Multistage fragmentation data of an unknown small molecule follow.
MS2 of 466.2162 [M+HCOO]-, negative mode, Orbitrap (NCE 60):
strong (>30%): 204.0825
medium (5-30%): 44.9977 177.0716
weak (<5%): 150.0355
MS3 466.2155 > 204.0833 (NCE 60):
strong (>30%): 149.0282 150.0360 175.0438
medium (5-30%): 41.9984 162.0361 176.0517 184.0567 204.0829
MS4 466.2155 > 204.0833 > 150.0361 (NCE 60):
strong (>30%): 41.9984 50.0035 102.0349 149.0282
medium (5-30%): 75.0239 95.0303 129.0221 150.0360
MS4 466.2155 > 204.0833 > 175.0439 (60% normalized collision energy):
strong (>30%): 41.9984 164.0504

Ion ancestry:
C23H30F2N3O5- -(C11H19FN2O4)-> C12H11FNO- -(C4H6)-> C8H5FNO-
C23H30F2N3O5- -(C11H19FN2O4)-> C12H11FNO- -(C2H5)-> C10H6FNO-
1. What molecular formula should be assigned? C22H29F2N3O3
2. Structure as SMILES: O=C1CC(NC(=O)C2(c3ccc(F)cc3F)CCCC2)CN1CCN1CCOCC1
